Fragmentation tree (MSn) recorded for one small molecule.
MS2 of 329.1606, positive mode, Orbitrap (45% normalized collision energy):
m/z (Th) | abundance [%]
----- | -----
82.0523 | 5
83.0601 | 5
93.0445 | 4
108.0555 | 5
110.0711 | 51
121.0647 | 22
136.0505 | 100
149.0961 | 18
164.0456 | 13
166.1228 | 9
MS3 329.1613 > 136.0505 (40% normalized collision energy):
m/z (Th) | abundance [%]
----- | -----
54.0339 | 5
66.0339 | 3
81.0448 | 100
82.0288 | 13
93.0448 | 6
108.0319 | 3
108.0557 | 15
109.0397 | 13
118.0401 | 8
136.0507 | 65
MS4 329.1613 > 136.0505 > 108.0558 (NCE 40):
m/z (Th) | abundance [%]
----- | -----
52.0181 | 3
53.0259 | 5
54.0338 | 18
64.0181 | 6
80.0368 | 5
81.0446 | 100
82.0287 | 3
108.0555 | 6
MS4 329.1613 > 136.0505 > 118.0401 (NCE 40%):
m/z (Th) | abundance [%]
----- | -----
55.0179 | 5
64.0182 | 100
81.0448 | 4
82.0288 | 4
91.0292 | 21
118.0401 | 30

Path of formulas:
C17H21N4O3+ -(C11H15NO2)-> C6H6N3O+ -(CO)-> C5H6N3+
C17H21N4O3+ -(C11H15NO2)-> C6H6N3O+ -(H2O)-> C6H4N3+
adduct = [M+H]+
formula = C17H20N4O3
smiles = COc1cccc(CCCN2C(=O)NC(Cc3cnc[nH]3)C2=O)c1
